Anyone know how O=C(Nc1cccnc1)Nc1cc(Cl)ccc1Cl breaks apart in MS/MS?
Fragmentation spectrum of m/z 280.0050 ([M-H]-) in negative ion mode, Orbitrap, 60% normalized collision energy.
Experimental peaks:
159.972 = 999
93.045 = 922
123.995 = 239
